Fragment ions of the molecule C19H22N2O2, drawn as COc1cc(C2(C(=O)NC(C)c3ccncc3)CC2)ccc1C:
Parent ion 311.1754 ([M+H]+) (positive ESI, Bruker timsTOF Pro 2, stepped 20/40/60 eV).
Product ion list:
{"peakList": [[80.050,6,"C5H6N+"],[91.055,8,"C7H7+"],[103.055,5,"C8H7+"],[105.070,18,"C8H9+"],[106.067,10,"C7H8N+"],[107.061,9,"C6H7N2+"],[129.070,5,"C10H9+"],[131.050,10,"C9H7O+"],[131.086,6,"C10H11+"],[146.073,19,"C10H10O+"],[161.097,31,"C11H13O+"],[311.176,100,"C19H23N2O2+"]]}
